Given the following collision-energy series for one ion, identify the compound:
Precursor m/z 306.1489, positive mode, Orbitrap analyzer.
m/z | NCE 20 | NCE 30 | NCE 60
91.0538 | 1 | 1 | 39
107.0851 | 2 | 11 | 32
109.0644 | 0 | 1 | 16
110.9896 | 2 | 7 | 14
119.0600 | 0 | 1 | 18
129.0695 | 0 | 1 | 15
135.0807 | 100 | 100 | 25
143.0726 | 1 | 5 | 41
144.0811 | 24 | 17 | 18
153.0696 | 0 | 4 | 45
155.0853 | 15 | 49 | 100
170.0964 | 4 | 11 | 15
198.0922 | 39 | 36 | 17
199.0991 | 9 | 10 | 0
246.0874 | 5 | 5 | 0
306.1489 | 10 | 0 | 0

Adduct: [M+H]+
Fragments: 198.0922 C13H12NO+; 170.0964 C12H12N+; 144.0811 C10H10N+; 143.0726 C10H9N+; 135.0807 C9H11O+; 129.0695 C10H9+; 109.0644 C7H9O+; 107.0851 C8H11+
Formula: C20H19NO2
Smiles: Cc1ccc(OC(C)C(=O)Nc2cccc3ccccc23)cc1
